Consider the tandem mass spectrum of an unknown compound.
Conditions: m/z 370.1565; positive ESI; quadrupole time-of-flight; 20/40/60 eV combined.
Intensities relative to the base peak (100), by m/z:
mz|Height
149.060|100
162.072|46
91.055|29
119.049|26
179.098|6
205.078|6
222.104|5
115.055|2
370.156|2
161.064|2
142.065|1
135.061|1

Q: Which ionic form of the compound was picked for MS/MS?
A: [M+H]+
Q: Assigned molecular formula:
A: C20H20FN3O3
Q: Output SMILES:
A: c1(C(C)NC(=O)NCCc2c[nH]c3ccc(F)cc23)ccc2c(c1)OCO2
